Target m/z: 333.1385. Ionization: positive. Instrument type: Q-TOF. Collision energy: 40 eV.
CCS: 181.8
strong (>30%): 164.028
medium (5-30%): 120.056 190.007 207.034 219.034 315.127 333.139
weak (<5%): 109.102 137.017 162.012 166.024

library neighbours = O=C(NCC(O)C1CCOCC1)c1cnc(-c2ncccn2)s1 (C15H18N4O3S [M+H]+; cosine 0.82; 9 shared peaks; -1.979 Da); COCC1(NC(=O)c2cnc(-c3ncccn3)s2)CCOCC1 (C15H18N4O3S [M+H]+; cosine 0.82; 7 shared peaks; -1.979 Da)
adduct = [M+H]+
candidate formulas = C16H20N4O2S (+1.6 ppm), C11H15F3N8O (-2.6 ppm), C13H19ClF2N6 (-4.7 ppm); 64 CHNOPSFCl formulas within 10 ppm
formula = C16H20N4O2S
precursor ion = C16H21N4O2S+
fragments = 219.034 C9H7N4OS+; 190.007 C8H4N3OS+; 164.028 C7H6N3S+
smiles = CC1(CNC(=O)c2cnc(-c3ncccn3)s2)CCCCC1O
